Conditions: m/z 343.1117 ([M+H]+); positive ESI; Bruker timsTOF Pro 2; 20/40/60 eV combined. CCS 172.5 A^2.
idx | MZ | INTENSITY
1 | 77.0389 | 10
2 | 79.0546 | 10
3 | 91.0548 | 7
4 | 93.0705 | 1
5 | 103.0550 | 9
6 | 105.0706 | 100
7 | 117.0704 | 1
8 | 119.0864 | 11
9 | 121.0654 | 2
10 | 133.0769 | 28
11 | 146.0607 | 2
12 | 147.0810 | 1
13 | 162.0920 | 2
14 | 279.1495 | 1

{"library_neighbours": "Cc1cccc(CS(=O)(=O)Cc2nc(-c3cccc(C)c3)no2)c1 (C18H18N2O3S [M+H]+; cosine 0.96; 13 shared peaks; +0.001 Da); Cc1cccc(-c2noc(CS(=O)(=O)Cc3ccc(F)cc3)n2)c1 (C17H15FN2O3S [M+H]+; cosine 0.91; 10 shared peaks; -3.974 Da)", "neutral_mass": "342.1038", "formula": "C18H18N2O3S", "diagnostic_ions": "91.0548 = benzyl/tropylium; 77.0389 = phenyl", "smiles": "Cc1ccc(-c2noc(CS(=O)(=O)Cc3cccc(C)c3)n2)cc1"}
